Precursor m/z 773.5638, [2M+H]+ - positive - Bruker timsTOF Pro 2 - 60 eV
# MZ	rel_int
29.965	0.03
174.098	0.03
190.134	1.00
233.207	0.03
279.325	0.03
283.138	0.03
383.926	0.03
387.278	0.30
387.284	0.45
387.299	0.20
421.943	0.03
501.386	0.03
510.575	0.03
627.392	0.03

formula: C21H34N6O
smiles: CN1CCN(c2ccc(CNC(=O)NC3CCN(CC4CC4)CC3)cn2)CC1
